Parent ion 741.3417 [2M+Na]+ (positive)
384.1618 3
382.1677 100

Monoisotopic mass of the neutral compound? 359.1764
Which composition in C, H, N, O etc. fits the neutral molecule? C20H26ClN3O
MS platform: Bruker timsTOF Pro 2
Collision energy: 60 eV
Collision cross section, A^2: 268.6
